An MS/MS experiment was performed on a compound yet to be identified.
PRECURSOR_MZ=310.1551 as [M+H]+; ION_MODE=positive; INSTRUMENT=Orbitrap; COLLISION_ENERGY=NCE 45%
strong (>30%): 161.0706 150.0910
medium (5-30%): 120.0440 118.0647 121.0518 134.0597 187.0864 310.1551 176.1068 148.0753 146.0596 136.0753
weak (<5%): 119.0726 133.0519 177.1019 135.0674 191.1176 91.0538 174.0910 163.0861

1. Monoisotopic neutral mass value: 309.1477
2. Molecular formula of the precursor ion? C18H20N3O2+
3. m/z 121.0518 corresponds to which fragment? C7H7NO+
4. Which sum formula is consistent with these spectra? C18H19N3O2
5. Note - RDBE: 11
6. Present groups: methoxy; aniline nitrogen; benzene ring; piperazine
7. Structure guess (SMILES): COc1ccccc1N1CCN(c2nc3ccccc3o2)CC1
